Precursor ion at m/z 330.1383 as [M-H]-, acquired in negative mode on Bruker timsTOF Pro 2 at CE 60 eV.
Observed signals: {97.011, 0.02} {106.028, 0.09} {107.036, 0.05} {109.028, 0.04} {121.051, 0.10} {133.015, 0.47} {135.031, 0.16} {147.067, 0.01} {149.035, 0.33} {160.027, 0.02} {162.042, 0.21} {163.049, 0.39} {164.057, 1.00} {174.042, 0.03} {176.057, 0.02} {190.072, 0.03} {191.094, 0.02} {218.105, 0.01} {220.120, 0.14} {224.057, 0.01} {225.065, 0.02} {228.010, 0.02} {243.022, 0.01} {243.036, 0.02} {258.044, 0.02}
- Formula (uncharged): C16H21N5OS
- Structure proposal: Cc1ccsc1CN(C)c1nc2c(cnn2C(C)(C)C)c(=O)[nH]1
- Name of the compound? 1-tert-butyl-6-{methyl[(3-methylthiophen-2-yl)methyl]amino}-1H,4H,5H-pyrazolo[3,4-d]pyrimidin-4-one
